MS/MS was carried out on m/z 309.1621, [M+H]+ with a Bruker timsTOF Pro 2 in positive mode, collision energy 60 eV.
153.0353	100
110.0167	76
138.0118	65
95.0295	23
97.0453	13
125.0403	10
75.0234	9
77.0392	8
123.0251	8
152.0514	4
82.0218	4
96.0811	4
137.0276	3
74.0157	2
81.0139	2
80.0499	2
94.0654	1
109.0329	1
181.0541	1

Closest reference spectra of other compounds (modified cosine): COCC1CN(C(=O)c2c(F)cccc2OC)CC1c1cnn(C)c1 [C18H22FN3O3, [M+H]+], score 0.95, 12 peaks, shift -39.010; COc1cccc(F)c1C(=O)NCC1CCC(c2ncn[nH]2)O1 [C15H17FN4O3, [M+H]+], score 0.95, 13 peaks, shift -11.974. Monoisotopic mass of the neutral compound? 308.1536. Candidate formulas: C16H21FN2O3 (+3.9 ppm), C14H23F3N2S (+4.6 ppm), C16H21F5 (-4.9 ppm), C13H22F6O (-8.6 ppm); 29 CHNOPSFCl formulas within 10 ppm. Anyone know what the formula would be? C16H21FN2O3. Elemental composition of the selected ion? C16H22FN2O3+. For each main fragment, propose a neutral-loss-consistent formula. 153.0353 C8H6FO2+; 138.0118 C7H3FO2+; 110.0167 C6H3FO+; 97.0453 C6H6F+; 95.0295 C6H4F+. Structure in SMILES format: COc1cccc(F)c1C(=O)N1CCOC2CCN(C)CC21.
